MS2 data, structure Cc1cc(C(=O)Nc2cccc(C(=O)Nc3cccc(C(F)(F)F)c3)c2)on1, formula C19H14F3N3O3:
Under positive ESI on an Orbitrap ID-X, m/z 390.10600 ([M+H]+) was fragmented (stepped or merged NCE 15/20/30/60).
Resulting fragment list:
**tall (>30%)** 229.06116
**medium (5-30%)** 82.02855,104.04924,110.02354,132.04436,146.02366
**short (<5%)** 54.03371,65.03843,120.04430,133.02823,136.03929,150.05472,160.03822,168.02567,178.04980,390.10782
